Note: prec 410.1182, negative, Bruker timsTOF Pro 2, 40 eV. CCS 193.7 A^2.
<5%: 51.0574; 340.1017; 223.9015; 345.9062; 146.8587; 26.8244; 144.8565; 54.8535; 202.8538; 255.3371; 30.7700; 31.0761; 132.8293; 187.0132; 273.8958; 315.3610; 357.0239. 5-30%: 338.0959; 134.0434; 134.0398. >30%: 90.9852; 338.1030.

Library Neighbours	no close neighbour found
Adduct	[M+HCOO]-
Formula	C17H20FN3O3S
Groups	amide; sulfone; benzene ring; pyrazole; aryl fluoride
Smiles	C(=O)(c1cn(-c2cccc(F)c2)nc1C)N1CCS(=O)(=O)CC(C)C1
